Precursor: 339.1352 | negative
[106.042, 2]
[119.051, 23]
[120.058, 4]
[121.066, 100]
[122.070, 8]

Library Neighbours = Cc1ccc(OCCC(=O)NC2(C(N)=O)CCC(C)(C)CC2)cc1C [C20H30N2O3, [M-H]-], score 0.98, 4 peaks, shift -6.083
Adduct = [M-H]-
Candidate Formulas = C10H22FN6O4P (+0.2 ppm), C19H20N2O4 (+0.5 ppm), C16H24ClF3O2 (+2.3 ppm), C9H21FN8O3S (-4.9 ppm); 64 CHNOPSFCl formulas within 10 ppm
Formula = C19H20N2O4
Fragments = 121.066 C8H9O-, 119.051 C8H7O-
Groups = amide, benzene ring
Name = 3-(3,4-dimethylphenoxy)-N-(3-methyl-2-oxo-2,3-dihydro-1,3-benzoxazol-6-yl)propanamide
Smiles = Cc1ccc(OCCC(=O)Nc2ccc3c(c2)oc(=O)n3C)cc1C
Instrument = Bruker timsTOF Pro 2
Collision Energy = 60 eV
Ccs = 192.8
